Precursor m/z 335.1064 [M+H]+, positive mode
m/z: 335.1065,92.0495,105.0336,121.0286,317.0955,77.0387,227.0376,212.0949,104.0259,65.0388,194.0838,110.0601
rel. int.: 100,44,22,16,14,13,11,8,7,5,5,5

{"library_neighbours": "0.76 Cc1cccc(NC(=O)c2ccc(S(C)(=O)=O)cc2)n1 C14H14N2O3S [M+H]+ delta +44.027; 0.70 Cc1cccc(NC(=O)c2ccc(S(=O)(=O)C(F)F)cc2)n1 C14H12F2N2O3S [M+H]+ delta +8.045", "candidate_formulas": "C16H18N2O4S (+1.2 ppm), C9H24ClN4O3PS (-1.2 ppm), C10H21Cl2FN4O3 (+4.9 ppm), C9H21ClFN4O4P (+5.5 ppm), C19H20ClFS (+9.9 ppm); 86 CHNOPSFCl formulas within 10 ppm", "formula": "C16H18N2O4S", "fragments": "317.0955 C16H17N2O3S+, 227.0376 C10H11O4S+, 105.0336 C7H5O+, 92.0495 C6H6N+, 77.0387 C6H5+", "neutral_losses": "H2O (water) to 317.0955", "diagnostic_ions": "105.0336 = benzoyl, 77.0387 = phenyl", "smiles": "COCCS(=O)(=O)c1ccc(C(=O)Nc2cccc(C)n2)cc1", "instrument": "Bruker timsTOF Pro 2", "collision_energy": "20/40/60 eV combined", "ccs": "184.0"}
